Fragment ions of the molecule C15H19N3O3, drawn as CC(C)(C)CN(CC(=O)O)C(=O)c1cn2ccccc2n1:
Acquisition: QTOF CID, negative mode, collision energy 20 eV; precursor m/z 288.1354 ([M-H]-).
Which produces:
0-5%	229.1233,187.1247,187.0745
5-30%	270.1247 [C15H16N3O2-],226.1350 [C14H16N3-],216.1505 [C13H18N3-],173.0589,131.0611
30-100%	288.1353 [C15H18N3O3-],244.1455 [C14H18N3O-],117.0450 [C7H5N2-]
